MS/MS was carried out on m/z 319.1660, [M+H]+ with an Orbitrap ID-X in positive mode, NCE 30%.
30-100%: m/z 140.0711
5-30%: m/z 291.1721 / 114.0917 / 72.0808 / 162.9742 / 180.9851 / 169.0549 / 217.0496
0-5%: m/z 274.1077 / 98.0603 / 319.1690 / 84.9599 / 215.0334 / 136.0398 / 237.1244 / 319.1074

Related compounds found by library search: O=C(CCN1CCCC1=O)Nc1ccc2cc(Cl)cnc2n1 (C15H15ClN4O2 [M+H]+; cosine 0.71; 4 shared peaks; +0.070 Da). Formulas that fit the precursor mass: C10H22N8O2S (+0.3 ppm), C12H25F3N2O2S (-0.5 ppm), C17H22N2O4 (+2.4 ppm), C16H27ClO4 (-3.3 ppm), C11H24F2N2O6 (-4.8 ppm); 17 CHNOPSFCl formulas within 5 ppm. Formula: C17H22N2O4. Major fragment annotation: 291.1721 C16H23N2O3+; 274.1077 C15H16NO4+; 140.0711 C7H10NO2+; 136.0398 C7H6NO2+; 114.0917 C6H12NO+; 98.0603 C5H8NO+; 72.0808 C4H10N+. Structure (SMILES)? CCCOc1ccccc1N1C(=O)CC(N2CCOCC2)C1=O.
